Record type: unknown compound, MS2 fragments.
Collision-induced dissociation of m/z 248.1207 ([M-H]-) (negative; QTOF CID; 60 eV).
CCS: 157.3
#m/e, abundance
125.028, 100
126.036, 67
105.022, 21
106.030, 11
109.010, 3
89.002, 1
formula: C13H16FN3O
smiles: CCCOc1cc(F)ccc1NCc1ncc[nH]1
name: 4-fluoro-N-[(1H-imidazol-2-yl)methyl]-2-propoxyaniline
